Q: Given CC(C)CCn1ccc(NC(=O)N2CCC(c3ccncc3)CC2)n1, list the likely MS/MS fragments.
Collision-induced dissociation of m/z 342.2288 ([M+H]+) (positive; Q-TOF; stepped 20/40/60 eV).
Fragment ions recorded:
m/z 110.035 (26.4);
m/z 118.066 (5.4);
m/z 130.066 (7.6);
m/z 134.097 (11.6);
m/z 146.097 (4.9);
m/z 163.124 (100.0);
m/z 180.114 (40.8);
m/z 342.229 (84.7)
Collision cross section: 196.9
